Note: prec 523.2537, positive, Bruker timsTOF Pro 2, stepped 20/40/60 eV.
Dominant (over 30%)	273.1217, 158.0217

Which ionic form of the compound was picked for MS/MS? [2M+Na]+
Formula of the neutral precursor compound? C13H18N2O3
Which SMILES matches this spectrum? COCCN(C(=O)c1ccc(C)[nH]c1=O)C1CC1
